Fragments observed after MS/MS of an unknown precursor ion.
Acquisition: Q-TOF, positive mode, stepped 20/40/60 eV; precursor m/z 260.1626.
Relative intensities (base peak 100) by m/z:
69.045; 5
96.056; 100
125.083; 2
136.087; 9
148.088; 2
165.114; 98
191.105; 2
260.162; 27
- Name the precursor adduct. [M+H]+
- Chemical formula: C12H17N7
- Propose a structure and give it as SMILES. Cn1ncc(CN2CCCC2c2ccc(N)nn2)n1
